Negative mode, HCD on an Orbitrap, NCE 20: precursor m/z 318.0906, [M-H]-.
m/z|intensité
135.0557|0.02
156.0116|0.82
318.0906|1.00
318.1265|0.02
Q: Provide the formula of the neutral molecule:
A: C15H17N3O3S
Q: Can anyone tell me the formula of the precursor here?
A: C15H16N3O3S-
Q: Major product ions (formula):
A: 156.0116 C6H6NO2S-
Q: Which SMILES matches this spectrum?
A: Cc1ccc(C(=O)NCCNS(=O)(=O)c2ccccc2)cn1
Q: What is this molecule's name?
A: N-(2-Benzenesulfonylamino-ethyl)-6-methyl-nicotinamide
